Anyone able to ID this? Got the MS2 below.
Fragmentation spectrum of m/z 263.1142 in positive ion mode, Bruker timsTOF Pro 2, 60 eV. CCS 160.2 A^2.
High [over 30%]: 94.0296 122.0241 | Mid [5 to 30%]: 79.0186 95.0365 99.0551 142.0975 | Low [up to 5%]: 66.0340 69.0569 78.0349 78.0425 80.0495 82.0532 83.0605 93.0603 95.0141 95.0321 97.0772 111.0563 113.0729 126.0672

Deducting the [M+H]+ adduct from the precursor gives 263.1142 - 1.0073 = 262.1069 Da.
Got 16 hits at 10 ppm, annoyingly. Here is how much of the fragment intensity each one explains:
C12H14N4O3 +1.3 ppm, 99%
C9H15FN4O4 -3.1 ppm, 63%
C7H15ClN8O +4.5 ppm, 97%
C10H19N2O4P -5.0 ppm, 62%
Given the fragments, C12H14N4O3 is the most plausible formula (+1.3 ppm; RDBE 8).
Product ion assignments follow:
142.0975 C6H12N3O+, loss of C6H3NO2
122.0241 C6H4NO2+, loss of C6H11N3O
99.0551 C4H7N2O+, loss of C8H8N2O2
94.0296 C5H4NO+, loss of C7H11N3O2
79.0186 C5H3O+, loss of C7H12N4O2
Observed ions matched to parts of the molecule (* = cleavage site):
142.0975 *N1CCN2C(=O)NCC2C1
122.0241 *C(=O)c1ccc(=O)[nH]c1
94.0296 *c1ccc(=O)[nH]c1
Compound: O=C(c1ccc(=O)[nH]c1)N1CCN2C(=O)NCC2C1; Formula: C12H14N4O3
